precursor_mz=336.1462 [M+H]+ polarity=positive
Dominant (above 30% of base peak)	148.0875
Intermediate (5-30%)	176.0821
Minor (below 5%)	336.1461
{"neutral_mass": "335.1382", "formula": "C18H17N5O2", "fragments": "148.0875 C8H10N3+", "groups": "benzene ring; pyrrolidine; pyrimidine", "smiles": "c1cnc(N2CCCC2c2nc(-c3ccc4c(c3)CCO4)no2)nc1", "instrument": "Bruker timsTOF Pro 2", "collision_energy": "20 eV", "ccs": "181.2"}
